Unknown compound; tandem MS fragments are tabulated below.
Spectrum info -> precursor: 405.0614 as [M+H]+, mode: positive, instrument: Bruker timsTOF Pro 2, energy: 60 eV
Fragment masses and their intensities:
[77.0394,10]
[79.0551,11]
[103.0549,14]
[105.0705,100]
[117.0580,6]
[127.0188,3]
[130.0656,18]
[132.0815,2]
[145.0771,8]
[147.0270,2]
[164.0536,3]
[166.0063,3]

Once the [M+H]+ adduct is accounted for, M = 405.0614 - 1.0073 = 404.0541 Da.
Elemental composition C18H17ClN4OS2 (+2.2 ppm, RDBE 12), picked from 258 formulas within 10 ppm.
Fragment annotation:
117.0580 C8H7N+, loss of C10H11ClN3OS2
105.0705 C8H9+, loss of C10H9ClN4OS2
103.0549 C8H7+, loss of C10H11ClN4OS2
79.0551 C6H7+, loss of C12H11ClN4OS2
77.0394 C6H5+, loss of C12H13ClN4OS2; phenyl
Rough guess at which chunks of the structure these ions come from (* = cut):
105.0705 *CCc1ccccc1
103.0549 *CCc1ccccc1
79.0551 *c1ccccc1
77.0394 *c1ccccc1
Confirmed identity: N-(2-chlorophenyl)-2-({5-[(2-phenylethyl)amino]-1,3,4-thiadiazol-2-yl}sulfanyl)acetamide, C18H17ClN4OS2, O=C(CSc1nnc(NCCc2ccccc2)s1)Nc1ccccc1Cl
